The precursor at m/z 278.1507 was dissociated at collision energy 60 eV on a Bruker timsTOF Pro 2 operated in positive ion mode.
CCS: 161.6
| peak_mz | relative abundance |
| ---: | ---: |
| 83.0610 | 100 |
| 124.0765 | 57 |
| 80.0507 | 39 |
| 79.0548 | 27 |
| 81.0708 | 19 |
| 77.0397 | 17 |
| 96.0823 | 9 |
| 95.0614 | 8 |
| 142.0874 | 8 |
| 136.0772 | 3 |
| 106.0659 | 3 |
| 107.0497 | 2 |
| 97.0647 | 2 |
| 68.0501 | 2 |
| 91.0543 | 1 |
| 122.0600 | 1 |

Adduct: [M+H]+
Mass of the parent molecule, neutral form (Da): 277.1426
Calculated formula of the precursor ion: C14H20N3O3+
Which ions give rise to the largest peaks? 124.0765 C7H10NO+, 83.0610 C4H7N2+, 80.0507 C5H6N+
Can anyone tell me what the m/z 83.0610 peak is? C4H7N2+
Product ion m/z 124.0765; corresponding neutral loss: C7H10N2O2
Empirical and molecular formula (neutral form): C14H19N3O3
Ring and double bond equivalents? 7
Present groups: carboxylic acid, amide, pyrrolidine, pyrazole
Please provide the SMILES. Cc1cnn(CCC(=O)N2C3CCC2C(C(=O)O)C3)c1
Known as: 7-[3-(4-methyl-1H-pyrazol-1-yl)propanoyl]-7-azabicyclo[2.2.1]heptane-2-carboxylic acid
